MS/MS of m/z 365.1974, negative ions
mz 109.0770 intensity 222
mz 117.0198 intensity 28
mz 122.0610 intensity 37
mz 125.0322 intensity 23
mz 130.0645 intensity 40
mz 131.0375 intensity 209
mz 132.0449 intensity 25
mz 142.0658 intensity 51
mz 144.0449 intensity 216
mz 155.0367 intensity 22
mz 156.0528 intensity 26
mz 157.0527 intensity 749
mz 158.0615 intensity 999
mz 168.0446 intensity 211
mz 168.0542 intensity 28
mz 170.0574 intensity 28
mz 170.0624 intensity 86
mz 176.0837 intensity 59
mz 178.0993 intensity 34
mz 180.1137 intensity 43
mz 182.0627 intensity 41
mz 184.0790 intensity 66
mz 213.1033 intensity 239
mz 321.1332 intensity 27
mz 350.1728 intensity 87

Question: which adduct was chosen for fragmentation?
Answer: [M-H]-
Question: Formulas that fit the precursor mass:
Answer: C21H26N4O2 (-2.5 ppm), C12H28FN8O2P (-2.8 ppm), C14H31FN6S2 (+3.0 ppm), C15H31ClN4O4 (+3.5 ppm), C16H26N6O4 (+8.5 ppm); 39 CHNOPSFCl formulas within 10 ppm
Question: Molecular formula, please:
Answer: C21H26N4O2
Question: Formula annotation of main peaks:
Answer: 350.1728 C20H22N4O2-; 213.1033 C13H13N2O-; 180.1137 C9H14N3O-; 176.0837 C9H10N3O-; 158.0615 C10H8NO-; 144.0449 C9H6NO-; 142.0658 C10H8N-; 109.0770 C6H9N2-
Question: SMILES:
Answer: CCc1nn(C)cc1C(=O)N1CCC(c2c[nH]c3ccc(OC)cc23)CC1
Question: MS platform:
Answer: Bruker timsTOF Pro 2
Question: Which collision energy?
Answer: 60 eV
Question: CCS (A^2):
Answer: 200.4
